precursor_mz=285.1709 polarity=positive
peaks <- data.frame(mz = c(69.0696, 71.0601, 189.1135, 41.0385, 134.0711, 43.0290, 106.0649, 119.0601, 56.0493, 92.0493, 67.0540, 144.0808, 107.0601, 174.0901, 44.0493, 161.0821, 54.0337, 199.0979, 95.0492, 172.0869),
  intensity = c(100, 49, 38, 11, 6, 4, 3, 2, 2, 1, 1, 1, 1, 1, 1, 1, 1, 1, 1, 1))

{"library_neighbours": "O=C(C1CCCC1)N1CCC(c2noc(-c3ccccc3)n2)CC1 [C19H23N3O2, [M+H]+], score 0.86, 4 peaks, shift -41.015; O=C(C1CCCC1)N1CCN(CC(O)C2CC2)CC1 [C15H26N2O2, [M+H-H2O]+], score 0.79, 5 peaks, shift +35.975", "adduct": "[M+H]+", "formula": "C16H20N4O", "precursor_ion": "C16H21N4O+", "smiles": "CCc1nc(-c2ccccc2NC(=O)C2CCCC2)n[nH]1", "instrument": "Orbitrap ID-X", "collision_energy": "NCE 60"}
